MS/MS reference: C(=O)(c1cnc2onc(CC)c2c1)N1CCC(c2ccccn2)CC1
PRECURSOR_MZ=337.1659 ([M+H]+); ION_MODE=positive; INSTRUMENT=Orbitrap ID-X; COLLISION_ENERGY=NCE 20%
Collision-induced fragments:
S over 30% | 175.050, 309.134, 337.166
M 5 to 30% | 147.019, 161.107, 163.123
W up to 5% | 146.096, 177.066
